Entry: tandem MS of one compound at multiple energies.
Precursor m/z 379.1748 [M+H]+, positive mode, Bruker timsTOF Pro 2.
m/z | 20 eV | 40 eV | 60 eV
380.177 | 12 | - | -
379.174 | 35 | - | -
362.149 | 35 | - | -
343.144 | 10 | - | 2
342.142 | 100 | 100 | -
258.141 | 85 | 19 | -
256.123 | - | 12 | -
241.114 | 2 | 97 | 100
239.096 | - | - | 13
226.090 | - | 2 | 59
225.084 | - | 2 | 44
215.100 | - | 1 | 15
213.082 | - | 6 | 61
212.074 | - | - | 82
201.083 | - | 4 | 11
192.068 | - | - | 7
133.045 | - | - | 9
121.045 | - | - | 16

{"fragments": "362.149 C19H19F3N3O+; 342.142 C19H18F2N3O+; 258.141 C15H17FN3+; 256.123 C15H15FN3+; 239.096 C15H12FN2+; 226.090 C14H11FN2+; 213.082 C13H10FN2+; 212.074 C13H9FN2+", "formula": "C19H21F3N4O", "smiles": "NCC(F)(F)CC(=O)N1CCC(c2nccc(-c3ccc(F)cc3)n2)CC1"}
